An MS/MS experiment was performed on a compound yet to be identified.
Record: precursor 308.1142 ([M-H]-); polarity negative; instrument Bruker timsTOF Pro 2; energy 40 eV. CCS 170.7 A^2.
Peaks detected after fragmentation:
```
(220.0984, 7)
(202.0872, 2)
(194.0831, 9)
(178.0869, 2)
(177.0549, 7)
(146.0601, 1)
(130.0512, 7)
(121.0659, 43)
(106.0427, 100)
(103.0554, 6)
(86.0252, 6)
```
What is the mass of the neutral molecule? 309.1212
State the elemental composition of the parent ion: C15H18NO6-
Write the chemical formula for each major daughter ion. 194.0831 C10H12NO3-; 121.0659 C8H9O-; 106.0427 C7H6O-
Note: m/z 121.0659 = C8H9O-
How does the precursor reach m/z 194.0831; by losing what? C5H6O3
Which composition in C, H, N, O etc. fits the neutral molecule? C15H19NO6
Calculate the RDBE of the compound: 7
Substructure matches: carboxylic acid, amide, methoxy, benzene ring
Which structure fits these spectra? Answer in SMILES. COc1cccc(CC(NC(=O)C2COCCO2)C(=O)O)c1
